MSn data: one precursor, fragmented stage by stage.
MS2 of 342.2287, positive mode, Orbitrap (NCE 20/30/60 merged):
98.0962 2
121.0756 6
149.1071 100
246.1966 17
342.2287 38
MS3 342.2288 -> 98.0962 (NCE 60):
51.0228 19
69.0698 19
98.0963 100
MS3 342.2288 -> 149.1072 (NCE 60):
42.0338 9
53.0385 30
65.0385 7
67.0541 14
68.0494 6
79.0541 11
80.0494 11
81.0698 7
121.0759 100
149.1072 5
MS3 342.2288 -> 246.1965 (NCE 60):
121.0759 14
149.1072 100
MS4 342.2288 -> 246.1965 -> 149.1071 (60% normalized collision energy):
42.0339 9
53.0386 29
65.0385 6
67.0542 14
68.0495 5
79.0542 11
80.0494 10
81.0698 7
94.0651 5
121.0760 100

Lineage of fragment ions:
C19H28N5O+ -(C13H16N4O)-> C6H12N+
C19H28N5O+ -(C10H15N3O)-> C9H13N2+
C19H28N5O+ -(C4H4N2O)-> C15H24N3+ -(C6H11N)-> C9H13N2+
Adduct	[M+H]+
Formula	C19H27N5O
Smiles	Cn1nc2c(c1CN1CCC(COc3cnccn3)CC1)CCCC2
